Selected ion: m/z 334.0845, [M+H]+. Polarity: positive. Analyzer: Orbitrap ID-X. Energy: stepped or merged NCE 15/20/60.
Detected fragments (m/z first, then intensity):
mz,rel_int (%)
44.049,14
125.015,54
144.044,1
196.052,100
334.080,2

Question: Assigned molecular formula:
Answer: C17H16ClNO4
Question: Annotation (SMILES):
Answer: O=C(Cc1ccc(Cl)cc1)NCCOc1ccc2c(c1)OCO2
